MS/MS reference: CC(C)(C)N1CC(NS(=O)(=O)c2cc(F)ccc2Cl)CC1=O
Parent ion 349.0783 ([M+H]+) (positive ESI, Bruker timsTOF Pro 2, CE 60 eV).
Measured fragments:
mass/charge  Relative intensity (%)
84.0445  100
108.9840  12
128.9902  51
135.0483  3
156.9968  10
